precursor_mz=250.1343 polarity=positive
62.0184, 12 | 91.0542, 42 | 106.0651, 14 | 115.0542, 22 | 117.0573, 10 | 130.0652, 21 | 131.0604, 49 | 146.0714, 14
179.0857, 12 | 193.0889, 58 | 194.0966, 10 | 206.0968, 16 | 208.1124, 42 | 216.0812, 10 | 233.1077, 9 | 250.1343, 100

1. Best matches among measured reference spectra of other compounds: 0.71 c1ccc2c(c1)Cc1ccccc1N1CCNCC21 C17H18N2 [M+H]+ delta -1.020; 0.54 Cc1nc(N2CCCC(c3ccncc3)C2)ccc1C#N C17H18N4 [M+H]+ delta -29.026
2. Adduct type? [M+H]+
3. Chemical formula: C16H15N3
4. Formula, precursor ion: C16H16N3+
5. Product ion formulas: 208.1124 C15H14N+; 193.0889 C14H11N+; 131.0604 C8H7N2+; 115.0542 C9H7+; 91.0542 C7H7+
6. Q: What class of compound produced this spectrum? Organoheterocyclic compounds > Benzazepines > Dibenzazepines
7. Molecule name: epinastine
8. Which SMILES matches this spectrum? NC1=NCC2c3ccccc3Cc3ccccc3N12
9. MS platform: Orbitrap ID-X
10. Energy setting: NCE 60
